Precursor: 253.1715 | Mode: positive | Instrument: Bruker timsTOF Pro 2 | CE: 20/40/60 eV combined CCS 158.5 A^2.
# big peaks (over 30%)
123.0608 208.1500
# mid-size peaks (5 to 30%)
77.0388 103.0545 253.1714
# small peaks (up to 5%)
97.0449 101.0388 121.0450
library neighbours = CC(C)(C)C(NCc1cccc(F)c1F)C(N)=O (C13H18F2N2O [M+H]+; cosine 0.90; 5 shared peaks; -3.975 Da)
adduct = [M+H]+
candidate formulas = C14H21FN2O (+1.7 ppm), C11H22F2N2O2 (-2.8 ppm), C13H26ClFO (-5.5 ppm), C17H20N2 (+6.2 ppm), C14H24N2S (-7.1 ppm); 9 CHNOPSFCl formulas within 10 ppm
formula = C14H21FN2O
smiles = Cc1ccc(F)cc1CNC(C(N)=O)C(C)(C)C
